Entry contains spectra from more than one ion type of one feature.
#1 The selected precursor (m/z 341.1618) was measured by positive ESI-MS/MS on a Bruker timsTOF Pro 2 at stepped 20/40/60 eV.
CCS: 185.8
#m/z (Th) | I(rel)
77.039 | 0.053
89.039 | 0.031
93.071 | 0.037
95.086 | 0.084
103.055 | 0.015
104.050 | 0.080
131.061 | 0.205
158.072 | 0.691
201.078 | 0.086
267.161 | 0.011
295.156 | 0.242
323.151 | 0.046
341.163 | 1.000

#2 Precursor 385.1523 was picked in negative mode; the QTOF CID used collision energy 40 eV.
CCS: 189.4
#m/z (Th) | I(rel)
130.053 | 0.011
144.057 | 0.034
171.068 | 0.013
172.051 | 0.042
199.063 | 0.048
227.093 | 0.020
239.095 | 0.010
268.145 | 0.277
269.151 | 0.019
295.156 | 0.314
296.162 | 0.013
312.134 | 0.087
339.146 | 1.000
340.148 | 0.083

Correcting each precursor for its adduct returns 340.1545 from 341.1618 as [M+H]+; 340.1541 from 385.1523 as [M+HCOO]-.
Formula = C18H20N4O3
Fragments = from the [M+H]+ precursor, 295.156 C17H19N4O+; 201.078 C10H9N4O+; 158.072 C9H8N3+; 104.050 C7H6N+; 95.086 C7H11+
Name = 4-({[3-(1H-1,2,4-triazol-1-yl)phenyl]methyl}carbamoyl)bicyclo[2.2.1]heptane-1-carboxylic acid
Smiles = O=C(O)C12CCC(C(=O)NCc3cccc(-n4cncn4)c3)(CC1)C2
